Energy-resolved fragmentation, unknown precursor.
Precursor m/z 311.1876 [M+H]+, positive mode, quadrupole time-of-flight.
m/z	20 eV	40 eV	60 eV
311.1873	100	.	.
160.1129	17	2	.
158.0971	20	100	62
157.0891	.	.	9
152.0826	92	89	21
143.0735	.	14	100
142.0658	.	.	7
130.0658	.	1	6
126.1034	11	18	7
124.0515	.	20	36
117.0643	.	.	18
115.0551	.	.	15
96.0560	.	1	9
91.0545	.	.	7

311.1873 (C18H23N4O+) rules the low-energy spectrum, and 143.0735 (C10H9N+) rules the high-energy one.
Q: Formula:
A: C18H22N4O
Q: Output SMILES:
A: CCc1cc(NC(=O)C(C)c2cn(C)c3ccccc23)n(C)n1
Q: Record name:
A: N-(3-ethyl-1-methyl-1H-pyrazol-5-yl)-2-(1-methyl-1H-indol-3-yl)propanamide
